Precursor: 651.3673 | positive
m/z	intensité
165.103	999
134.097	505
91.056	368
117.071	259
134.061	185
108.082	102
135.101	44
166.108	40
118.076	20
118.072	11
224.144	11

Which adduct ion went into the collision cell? [2M+H]+. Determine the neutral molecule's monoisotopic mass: 325.1790. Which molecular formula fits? C19H23N3O2. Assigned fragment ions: 165.103 C9H13N2O+; 134.097 C9H12N+; 134.061 C8H8NO+; 117.071 C9H9+; 91.056 C7H7+. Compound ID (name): 4-[(2S)-2-amino-4-phenylbutanamido]-N,3-dimethylbenzamide. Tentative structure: CNC(=O)c1ccc(NC(=O)C(N)CCc2ccccc2)c(C)c1. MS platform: Bruker timsTOF Pro 2. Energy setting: 60 eV. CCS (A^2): 255.8.
